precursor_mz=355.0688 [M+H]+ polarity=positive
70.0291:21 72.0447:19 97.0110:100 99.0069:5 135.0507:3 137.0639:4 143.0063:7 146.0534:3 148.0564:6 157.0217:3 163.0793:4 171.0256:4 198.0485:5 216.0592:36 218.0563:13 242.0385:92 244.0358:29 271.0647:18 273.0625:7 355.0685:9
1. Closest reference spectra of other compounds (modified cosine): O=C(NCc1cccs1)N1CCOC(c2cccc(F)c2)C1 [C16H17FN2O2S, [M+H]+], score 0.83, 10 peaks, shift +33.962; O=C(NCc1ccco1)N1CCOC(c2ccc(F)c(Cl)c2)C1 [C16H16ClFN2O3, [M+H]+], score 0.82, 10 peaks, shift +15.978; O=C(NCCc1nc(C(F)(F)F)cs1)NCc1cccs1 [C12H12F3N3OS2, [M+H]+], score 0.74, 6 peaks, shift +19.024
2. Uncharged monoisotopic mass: 354.0605
3. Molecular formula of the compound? C16H16ClFN2O2S
4. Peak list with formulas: 271.0647 C12H13ClFN2O2+, 242.0385 C11H10ClFNO2+, 216.0592 C10H12ClFNO+, 148.0564 C9H7FN+, 143.0063 C7H5ClF+, 97.0110 C5H5S+, 72.0447 C3H6NO+, 70.0291 C3H4NO+
5. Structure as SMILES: O=C(NCc1cccs1)N1CCOC(c2ccc(F)c(Cl)c2)C1
6. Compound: 2-(3-chloro-4-fluorophenyl)-N-[(thiophen-2-yl)methyl]morpholine-4-carboxamide
7. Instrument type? Bruker timsTOF Pro 2
8. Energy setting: 20/40/60 eV combined
9. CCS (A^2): 182.1
